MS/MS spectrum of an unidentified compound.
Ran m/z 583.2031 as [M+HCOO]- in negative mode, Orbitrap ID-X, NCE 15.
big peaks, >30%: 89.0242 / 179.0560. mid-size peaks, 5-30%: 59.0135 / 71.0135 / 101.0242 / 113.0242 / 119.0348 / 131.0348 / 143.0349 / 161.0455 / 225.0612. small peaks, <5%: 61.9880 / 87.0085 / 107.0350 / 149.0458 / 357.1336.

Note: [M+HCOO]- assumed; M = 583.2031 - 44.9982 = 538.2049 Da.
Got 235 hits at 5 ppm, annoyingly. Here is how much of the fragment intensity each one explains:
C20H27FN10O7 +0.1 ppm, 100%
C26H34O12 -0.2 ppm, 99%
C16H32F2N6O12 +0.5 ppm, 100%
C26H25F3N8O2 -0.7 ppm, 100%
Parsimony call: C26H34O12 (-0.2 ppm, RDBE 10) beats C20H27FN10O7, which covers the fragments equally but needs more heteroatom kinds.
Which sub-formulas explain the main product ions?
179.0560 C6H11O6-, loss of C21H24O8
161.0455 C6H9O5-, loss of C21H26O9
119.0348 C4H7O4-, loss of C23H28O10
89.0242 C3H5O3-, loss of C24H30O11
59.0135 C2H3O2-, loss of C25H32O12; acetate or sugar cross-ring ion
Which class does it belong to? Lignans, neolignans and related compounds / Lignan glycosides
Here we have Tanegoside (Not validated), C26H34O12, whose SMILES is COc1cc(C2OCC(C(OC3OC(CO)C(O)C(O)C3O)c3ccc(O)c(OC)c3)C2CO)ccc1O.
